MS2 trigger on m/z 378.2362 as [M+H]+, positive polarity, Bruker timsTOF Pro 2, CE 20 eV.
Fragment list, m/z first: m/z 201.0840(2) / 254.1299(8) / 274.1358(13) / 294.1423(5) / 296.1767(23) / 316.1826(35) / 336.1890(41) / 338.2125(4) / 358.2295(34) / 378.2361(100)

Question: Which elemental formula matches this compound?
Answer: C21H29F2N3O
Question: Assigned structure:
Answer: CC(C)Cn1cc(C(F)F)c(C(=O)Nc2c(C(C)C)cccc2C(C)C)n1
